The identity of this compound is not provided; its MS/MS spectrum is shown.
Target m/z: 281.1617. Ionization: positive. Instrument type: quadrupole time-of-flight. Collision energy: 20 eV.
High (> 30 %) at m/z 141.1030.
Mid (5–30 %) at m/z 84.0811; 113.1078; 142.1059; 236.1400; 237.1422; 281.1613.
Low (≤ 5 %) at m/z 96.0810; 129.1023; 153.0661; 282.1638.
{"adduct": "[M+H]+", "neutral_mass": "280.1535", "fragments": "236.1400 C12H18N3O2+, 153.0661 C7H9N2O2+, 141.1030 C7H13N2O+, 113.1078 C6H13N2+, 84.0811 C5H10N+", "diagnostic_ions": "84.0811 = tetrahydropyridinium (piperidine type)", "formula": "C13H20N4O3", "rdbe": "6", "groups": "amide; tertiary amine; piperidine", "smiles": "Cc1cc(NC(=O)CCN2CCCCC2C(N)=O)no1"}
